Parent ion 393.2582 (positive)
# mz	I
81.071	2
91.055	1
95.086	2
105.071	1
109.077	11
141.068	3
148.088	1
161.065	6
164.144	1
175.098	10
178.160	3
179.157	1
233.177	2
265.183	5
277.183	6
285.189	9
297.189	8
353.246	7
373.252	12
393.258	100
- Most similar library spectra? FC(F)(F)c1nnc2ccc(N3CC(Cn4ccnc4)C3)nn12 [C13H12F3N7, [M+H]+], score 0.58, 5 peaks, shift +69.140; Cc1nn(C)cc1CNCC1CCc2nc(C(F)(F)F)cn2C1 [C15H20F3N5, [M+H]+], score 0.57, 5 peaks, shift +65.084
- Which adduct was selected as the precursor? [M+H]+
- Computed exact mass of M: 392.2500
- What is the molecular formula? C20H30F2N6
- What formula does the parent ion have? C20H31F2N6+
- Fragmentation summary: 373.252 C20H30FN6+, 297.189 C15H23F2N4+, 285.189 C14H23F2N4+, 175.098 C9H11N4+, 109.077 C6H9N2+
- SMILES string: Cc1cc(C)n(Cc2nnc(N3CCC4(CCCCC4)CC3)n2CC(F)F)n1
- Which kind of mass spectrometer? Bruker timsTOF Pro 2
- CE: 20/40/60 eV combined
- Collision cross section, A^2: 197.2
